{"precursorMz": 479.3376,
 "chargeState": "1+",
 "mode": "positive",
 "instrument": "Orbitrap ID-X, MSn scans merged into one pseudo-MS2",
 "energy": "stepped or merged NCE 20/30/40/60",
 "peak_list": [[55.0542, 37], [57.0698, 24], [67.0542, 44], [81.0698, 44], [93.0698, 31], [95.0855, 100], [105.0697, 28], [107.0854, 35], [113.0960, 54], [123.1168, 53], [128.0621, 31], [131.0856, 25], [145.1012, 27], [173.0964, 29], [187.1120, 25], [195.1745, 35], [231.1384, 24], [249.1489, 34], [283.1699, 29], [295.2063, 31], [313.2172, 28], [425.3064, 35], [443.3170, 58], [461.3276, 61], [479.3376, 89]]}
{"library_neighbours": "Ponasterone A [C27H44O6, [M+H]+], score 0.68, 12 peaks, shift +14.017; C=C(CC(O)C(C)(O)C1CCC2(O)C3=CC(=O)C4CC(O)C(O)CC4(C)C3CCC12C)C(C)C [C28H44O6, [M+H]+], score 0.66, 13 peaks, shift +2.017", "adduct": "[M+H]+", "formula": "C28H46O6"}
